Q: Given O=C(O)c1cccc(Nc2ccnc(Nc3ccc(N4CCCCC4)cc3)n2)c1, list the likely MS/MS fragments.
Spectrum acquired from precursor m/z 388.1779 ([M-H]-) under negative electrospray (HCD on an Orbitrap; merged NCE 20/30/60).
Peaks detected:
67.029 = 4
131.048 = 6
144.056 = 14
157.063 = 2
200.118 = 27
268.156 = 29 <C15H18N5->
288.123 = 15 <C17H14N5->
344.186 = 10 <C21H22N5->
388.176 = 100 <C22H22N5O2->
